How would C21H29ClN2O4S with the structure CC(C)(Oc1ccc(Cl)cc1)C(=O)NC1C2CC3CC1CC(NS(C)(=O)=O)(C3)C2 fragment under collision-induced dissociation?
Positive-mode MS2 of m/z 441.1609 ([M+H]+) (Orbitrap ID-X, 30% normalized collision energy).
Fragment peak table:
LARGE, 30-100%: 285.1634 [C14H25N2O2S+] | MEDIUM, 5-30%: 228.1054 [C11H18NO2S+] / 313.1582 [C15H25N2O3S+] | SMALL, 0-5%: 169.0412 [C9H10ClO+] / 243.1160 [C11H19N2O2S+] / 314.1656
